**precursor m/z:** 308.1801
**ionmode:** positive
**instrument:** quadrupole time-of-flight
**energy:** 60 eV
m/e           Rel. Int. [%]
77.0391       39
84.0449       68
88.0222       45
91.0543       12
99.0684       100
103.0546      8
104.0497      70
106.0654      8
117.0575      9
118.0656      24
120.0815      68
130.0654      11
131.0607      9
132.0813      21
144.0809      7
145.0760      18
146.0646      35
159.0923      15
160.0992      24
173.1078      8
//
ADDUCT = [M+H]+
FORMULA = C16H25N3OS
GROUPS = amide, tertiary amine, aniline nitrogen, thioether, benzene ring, piperazine
SMILES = CSCC(=O)NC(C)CN1CCN(c2ccccc2)CC1
